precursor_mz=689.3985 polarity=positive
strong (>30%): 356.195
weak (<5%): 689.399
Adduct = [2M+Na]+
Neutral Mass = 333.2052
Formula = C18H27N3O3
Instrument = Bruker timsTOF Pro 2
Collision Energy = 20 eV
Ccs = 269.6
